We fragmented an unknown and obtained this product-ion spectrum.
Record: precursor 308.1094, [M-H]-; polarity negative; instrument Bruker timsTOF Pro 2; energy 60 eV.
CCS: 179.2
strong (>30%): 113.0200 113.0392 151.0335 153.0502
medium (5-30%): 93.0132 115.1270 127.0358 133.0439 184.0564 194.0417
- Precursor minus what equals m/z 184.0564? C4H9FO3
- Give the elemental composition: C16H17F2NO3
- Sum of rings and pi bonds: 8
- Functional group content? carboxylic acid; amide; benzene ring; piperidine; aryl fluoride
- Structure, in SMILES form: O=C(O)C1CCCN(C(=O)C2CC2c2ccc(F)c(F)c2)C1
- Molecule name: (3S)-1-[2-(3,4-difluorophenyl)cyclopropanecarbonyl]piperidine-3-carboxylic acid
